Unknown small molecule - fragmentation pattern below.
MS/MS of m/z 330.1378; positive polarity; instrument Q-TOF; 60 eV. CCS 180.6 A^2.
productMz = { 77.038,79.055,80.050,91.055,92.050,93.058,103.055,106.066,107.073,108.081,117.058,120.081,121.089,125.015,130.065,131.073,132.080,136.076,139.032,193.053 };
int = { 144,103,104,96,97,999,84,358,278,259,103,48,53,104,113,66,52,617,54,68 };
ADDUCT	[M+H]+
FORMULA	C18H20ClN3O
GROUPS	amide, secondary amine, benzene ring, pyridine, piperazine, aryl chloride
SMILES	CCc1cncc(C(=O)N2CCNC(c3ccc(Cl)cc3)C2)c1
NAME	3-(4-chlorophenyl)-1-(5-ethylpyridine-3-carbonyl)piperazine
